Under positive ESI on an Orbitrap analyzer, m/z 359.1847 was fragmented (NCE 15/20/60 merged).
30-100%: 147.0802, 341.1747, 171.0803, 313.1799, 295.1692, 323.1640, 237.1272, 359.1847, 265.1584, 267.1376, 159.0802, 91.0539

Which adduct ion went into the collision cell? [M+H]+
Deduce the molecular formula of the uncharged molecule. C21H26O5
What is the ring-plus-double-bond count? 9
Groups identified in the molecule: ketone; alcohol; steroid-type tetracycle
Write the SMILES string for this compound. CC12C=CC(=O)C=C1CCC1C2C(=O)CC2(C)C1CCC2(O)C(=O)CO
Name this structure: prednisone
